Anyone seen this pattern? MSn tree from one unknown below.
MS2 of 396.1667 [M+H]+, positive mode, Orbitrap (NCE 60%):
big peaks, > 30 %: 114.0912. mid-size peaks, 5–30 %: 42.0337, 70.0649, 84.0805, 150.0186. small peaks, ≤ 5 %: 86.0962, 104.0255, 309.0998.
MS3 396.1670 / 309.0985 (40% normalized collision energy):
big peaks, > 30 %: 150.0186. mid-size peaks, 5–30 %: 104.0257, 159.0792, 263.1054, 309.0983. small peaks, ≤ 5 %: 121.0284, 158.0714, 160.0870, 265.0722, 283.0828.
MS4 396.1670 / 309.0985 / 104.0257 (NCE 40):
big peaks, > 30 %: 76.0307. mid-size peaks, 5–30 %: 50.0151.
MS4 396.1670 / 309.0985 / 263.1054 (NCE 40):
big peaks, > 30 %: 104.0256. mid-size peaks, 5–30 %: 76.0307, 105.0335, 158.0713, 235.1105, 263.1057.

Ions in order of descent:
C20H22N5O4+, minus C4H9NO gives C16H13N4O3+, minus C9H9N4O2 gives C7H4O+
C20H22N5O4+, minus C4H9NO gives C16H13N4O3+, minus NO2 gives C16H13N3O+
{"formula": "C20H21N5O4", "class": "Benzimidazoles", "name": "IRAK-1-4 Inhibitor I", "smiles": "c1ccc(C(=O)Nc2nc3ccccc3n2CCN2CCOCC2)cc1[N+](=O)[O-]"}
